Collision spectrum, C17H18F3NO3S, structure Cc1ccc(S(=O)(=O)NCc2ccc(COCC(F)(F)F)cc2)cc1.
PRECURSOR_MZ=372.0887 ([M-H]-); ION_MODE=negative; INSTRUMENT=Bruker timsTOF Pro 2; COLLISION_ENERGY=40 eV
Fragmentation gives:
x: [68.997, 91.056, 99.007, 155.017, 189.052, 272.076, 372.092]
relInt: [133, 121, 375, 999, 186, 211, 558]
ann: ["CF3-", null, "C2H2F3O-", "C7H7O2S-", null, null, "C17H17F3NO3S-"]
CCS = 189.8
